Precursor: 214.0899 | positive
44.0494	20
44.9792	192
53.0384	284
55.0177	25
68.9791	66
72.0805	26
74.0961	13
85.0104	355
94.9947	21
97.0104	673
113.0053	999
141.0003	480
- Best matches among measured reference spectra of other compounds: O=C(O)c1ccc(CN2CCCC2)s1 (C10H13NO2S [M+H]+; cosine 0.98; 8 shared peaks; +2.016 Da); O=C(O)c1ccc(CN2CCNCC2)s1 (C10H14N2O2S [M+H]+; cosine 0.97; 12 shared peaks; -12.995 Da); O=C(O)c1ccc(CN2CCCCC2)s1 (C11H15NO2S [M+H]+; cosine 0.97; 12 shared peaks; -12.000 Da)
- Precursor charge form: [M+H]+
- What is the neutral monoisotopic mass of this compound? 213.0823
- Formulas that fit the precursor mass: C8H9F2N5 (+0.1 ppm), C10H15NO2S (+1.3 ppm), C7H16FNO3S (-4.1 ppm)
- Which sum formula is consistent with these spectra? C10H15NO2S
- Contained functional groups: carboxylic acid, tertiary amine, thiophene
- SMILES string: C(C)N(CC)Cc1ccc(C(=O)O)s1
- Instrument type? Orbitrap ID-X
- CE: NCE 60%
